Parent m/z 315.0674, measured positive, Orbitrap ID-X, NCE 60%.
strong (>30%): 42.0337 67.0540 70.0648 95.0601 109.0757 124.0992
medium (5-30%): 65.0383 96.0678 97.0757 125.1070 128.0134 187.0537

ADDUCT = [M+H]+
NEUTRAL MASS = 314.0604
PRECURSOR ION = C12H16ClN4O2S+
FRAGMENTS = 125.1070 C7H13N2+; 124.0992 C7H12N2+; 109.0757 C6H9N2+; 97.0757 C5H9N2+; 95.0601 C5H7N2+
FORMULA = C12H15ClN4O2S
RDBE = 7
GROUPS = aniline nitrogen; sulfonamide; pyridine; pyrazole; aryl chloride
SMILES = CCn1nc(C)c(S(=O)(=O)Nc2ncccc2Cl)c1C
NAME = N-(3-chloropyridin-2-yl)-1-ethyl-3,5-dimethyl-1H-pyrazole-4-sulfonamide
